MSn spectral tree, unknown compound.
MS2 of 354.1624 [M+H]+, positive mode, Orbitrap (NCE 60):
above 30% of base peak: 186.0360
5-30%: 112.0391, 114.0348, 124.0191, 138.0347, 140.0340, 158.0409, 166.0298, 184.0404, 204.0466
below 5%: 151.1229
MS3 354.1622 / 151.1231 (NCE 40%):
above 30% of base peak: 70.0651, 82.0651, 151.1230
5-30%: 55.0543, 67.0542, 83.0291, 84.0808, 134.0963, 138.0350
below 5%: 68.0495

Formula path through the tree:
C17H22F2N3O3+, minus C8H7F2NO3 gives C9H15N2+
{"formula": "C17H21F2N3O3", "smiles": "O=C(NC1CC1)C1CCCN(C(=O)c2cccnc2OCC(F)F)C1"}
